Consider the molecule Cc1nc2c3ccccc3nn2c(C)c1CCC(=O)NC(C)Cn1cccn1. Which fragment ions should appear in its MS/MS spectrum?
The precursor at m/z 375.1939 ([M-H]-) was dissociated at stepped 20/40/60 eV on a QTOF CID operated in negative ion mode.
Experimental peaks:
**Strong (>30%)** 224.120 [C14H14N3-], 375.194 [C21H23N6O-]
**Medium (5-30%)** 67.031 [C3H3N2-], 196.088 [C12H10N3-], 196.114, 250.099 [C15H12N3O-]
**Weak (<5%)** 167.073, 208.088 [C13H10N3-]
